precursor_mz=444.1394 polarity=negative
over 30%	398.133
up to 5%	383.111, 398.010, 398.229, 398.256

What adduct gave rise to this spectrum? [M+HCOO]-
What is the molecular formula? C18H20F3N3O4
SMILES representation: c1c(NC(=O)Cn2nc(C(F)(F)F)c3c2CCC3)cc(OC)c(OC)c1OC
MS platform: Orbitrap ID-X
Energy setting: NCE 15
